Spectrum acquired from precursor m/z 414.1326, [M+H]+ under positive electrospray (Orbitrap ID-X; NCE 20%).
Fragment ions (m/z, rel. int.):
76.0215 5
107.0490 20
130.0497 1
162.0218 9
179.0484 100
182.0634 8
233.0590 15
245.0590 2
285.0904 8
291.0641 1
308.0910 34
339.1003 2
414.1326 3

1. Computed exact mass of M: 413.1257
2. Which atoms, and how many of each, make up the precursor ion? C17H24N3O7S+
3. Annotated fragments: 308.0910 C10H18N3O6S+, 285.0904 C12H17N2O4S+, 233.0590 C8H13N2O4S+, 182.0634 C9H12NOS+, 179.0484 C5H11N2O3S+, 162.0218 C5H8NO3S+, 107.0490 C7H7O+
4. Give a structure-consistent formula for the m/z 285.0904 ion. C12H17N2O4S+
5. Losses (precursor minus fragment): C5H7NO3 (pyroglutamic acid) to 285.0904
6. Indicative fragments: 107.0490 = hydroxybenzyl
7. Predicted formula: C17H23N3O7S
8. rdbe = 8
9. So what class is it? Organic acids and derivatives / Carboxylic acids and derivatives
10. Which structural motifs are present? carboxylic acid, amide, phenol, primary amine, thioether, benzene ring
11. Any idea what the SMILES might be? NC(CCC(=O)NC(CSCc1ccc(O)cc1)C(=O)NCC(=O)O)C(=O)O
12. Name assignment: S-(4-Hydroxybenzyl)glutathione
